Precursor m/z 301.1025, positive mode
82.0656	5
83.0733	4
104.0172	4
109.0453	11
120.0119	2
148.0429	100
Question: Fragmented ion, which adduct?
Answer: [M+H]+
Question: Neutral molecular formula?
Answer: C13H17FN2O3S
Question: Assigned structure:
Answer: O=C(CN1CCS(=O)(=O)CC1)NCc1ccccc1F
Question: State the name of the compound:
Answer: 2-(1,1-dioxo-1lambda6-thiomorpholin-4-yl)-N-[(2-fluorophenyl)methyl]acetamide
Question: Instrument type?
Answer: Bruker timsTOF Pro 2
Question: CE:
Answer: 40 eV
